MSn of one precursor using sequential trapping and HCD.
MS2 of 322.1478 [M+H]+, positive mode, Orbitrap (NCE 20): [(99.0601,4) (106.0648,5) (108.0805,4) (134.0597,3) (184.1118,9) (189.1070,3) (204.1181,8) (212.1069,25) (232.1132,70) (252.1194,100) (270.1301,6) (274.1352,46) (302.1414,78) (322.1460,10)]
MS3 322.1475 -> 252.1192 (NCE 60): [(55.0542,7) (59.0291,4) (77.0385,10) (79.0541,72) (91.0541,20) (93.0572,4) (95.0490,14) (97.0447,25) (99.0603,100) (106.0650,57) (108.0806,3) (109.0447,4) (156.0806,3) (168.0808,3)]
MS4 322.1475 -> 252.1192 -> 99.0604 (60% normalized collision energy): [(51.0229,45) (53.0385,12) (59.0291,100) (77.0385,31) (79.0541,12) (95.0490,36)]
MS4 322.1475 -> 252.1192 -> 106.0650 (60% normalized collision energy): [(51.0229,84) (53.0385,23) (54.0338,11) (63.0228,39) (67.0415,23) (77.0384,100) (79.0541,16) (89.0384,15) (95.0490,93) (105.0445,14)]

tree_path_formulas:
C15H18F2N5O+ -(CH2N4)-> C14H16F2NO+ -(C8H8FNO)-> C6H8F+
C15H18F2N5O+ -(CH2N4)-> C14H16F2NO+ -(C7H8F2O)-> C7H8N+
Question: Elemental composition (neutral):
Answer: C15H17F2N5O
Question: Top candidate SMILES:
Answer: O=C(Nc1cccc(Cc2nn[nH]n2)c1)C1CCCC(F)(F)C1
